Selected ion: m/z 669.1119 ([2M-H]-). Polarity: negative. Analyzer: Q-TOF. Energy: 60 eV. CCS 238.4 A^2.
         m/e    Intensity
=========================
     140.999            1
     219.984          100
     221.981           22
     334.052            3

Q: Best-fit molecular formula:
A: C13H18ClNO5S
Q: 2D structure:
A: COc1cc(Cl)ccc1S(=O)(=O)NCC(C(=O)O)C(C)C
